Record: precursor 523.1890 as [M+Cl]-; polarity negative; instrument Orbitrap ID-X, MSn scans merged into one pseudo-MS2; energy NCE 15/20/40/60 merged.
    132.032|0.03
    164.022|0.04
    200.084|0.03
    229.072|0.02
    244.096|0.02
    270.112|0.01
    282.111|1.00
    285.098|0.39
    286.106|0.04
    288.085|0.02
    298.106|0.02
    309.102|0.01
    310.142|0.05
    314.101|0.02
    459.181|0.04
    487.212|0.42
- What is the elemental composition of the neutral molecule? C23H32N6O4S
- Which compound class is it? Benzenesulfonamides
- Candidate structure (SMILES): CCCc1nc(C)c2c(=O)nc(-c3cc(S(=O)(=O)N4CCN(CC)CC4)ccc3OCC)[nH]n12
